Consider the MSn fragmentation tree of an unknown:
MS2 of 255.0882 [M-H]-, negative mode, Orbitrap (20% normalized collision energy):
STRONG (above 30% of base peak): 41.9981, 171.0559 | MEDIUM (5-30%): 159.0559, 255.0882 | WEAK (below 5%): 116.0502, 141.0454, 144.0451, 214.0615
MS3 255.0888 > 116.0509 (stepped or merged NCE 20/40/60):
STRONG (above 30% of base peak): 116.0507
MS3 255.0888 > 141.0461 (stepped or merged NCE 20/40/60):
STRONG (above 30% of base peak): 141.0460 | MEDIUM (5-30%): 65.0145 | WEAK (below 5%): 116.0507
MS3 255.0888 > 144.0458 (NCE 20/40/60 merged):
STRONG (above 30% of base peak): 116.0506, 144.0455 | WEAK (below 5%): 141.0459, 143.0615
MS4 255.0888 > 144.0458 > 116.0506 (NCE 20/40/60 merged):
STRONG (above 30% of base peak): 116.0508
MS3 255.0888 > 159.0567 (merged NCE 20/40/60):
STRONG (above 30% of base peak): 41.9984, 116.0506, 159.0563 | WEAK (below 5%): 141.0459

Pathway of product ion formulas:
C13H11N4O2- -(C5H5N3O2)-> C8H6N-
C13H11N4O2- -(C4H6N2O2)-> C9H5N2-
C13H11N4O2- -(C4H5N3O)-> C9H6NO- -(CO)-> C8H6N-
C13H11N4O2- -(C4H4N2O)-> C9H7N2O-
formula: C13H12N4O2
smiles: Cc1noc(CNC(=O)c2cc3ccccc3[nH]2)n1
